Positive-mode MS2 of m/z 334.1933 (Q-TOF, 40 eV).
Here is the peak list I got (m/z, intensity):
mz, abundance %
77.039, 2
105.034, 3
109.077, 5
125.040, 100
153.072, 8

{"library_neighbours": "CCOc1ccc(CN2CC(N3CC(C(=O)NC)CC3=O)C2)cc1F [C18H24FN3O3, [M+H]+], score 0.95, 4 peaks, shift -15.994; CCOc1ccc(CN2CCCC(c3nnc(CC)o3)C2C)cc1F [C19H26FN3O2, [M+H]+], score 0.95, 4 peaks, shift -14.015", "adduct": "[M+H]+", "neutral_mass": "333.1853", "candidate_formulas": "C18H24FN3O2 (+2.3 ppm), C17H29ClFNO2 (-3.2 ppm), C10H23N9O4 (-3.8 ppm), C15H25F6N (-9.3 ppm), C16H32NO2PS (-9.3 ppm); 28 CHNOPSFCl formulas within 10 ppm", "formula": "C18H24FN3O2", "rdbe": "8", "smiles": "N(Cc1ccc(OCC)c(F)c1)C1CCOC1c1cnn(C)c1C"}
